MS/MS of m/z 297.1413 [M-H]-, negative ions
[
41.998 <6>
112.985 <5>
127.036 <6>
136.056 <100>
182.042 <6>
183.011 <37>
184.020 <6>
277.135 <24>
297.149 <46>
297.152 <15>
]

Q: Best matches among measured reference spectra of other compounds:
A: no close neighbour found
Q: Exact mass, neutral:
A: 298.1493
Q: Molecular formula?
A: C15H20F2N2O2
Q: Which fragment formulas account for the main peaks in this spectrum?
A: 277.135 C15H18FN2O2-; 136.056 C8H7FN-; 127.036 C7H5F2-; 41.998 CNO-
Q: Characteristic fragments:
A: 41.998 = cyanate
Q: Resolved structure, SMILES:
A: CC1(C)OCCC1NC(=O)NCc1ccc(C(F)F)cc1
Q: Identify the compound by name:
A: 1-{[4-(difluoromethyl)phenyl]methyl}-3-(2,2-dimethyloxolan-3-yl)urea
Q: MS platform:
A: Orbitrap ID-X
Q: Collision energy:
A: NCE 20/45/60 merged
